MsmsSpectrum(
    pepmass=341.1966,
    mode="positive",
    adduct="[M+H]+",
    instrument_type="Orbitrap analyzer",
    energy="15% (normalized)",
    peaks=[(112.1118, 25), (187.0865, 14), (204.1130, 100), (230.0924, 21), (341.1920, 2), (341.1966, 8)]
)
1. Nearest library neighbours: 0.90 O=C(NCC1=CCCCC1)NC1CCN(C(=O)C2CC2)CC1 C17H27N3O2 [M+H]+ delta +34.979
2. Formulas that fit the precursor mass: C19H24N4O2 (-1.8 ppm), C14H24F4N4O (+2.1 ppm), C12H29FN6S2 (+4.1 ppm); 19 CHNOPSFCl formulas within 5 ppm
3. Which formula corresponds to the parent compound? C19H24N4O2
4. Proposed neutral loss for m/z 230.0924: C7H13N
5. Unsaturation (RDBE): 10
6. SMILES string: CC(Cn1ncc2ccccc2c1=O)NC(=O)NC1CC2CCC1C2
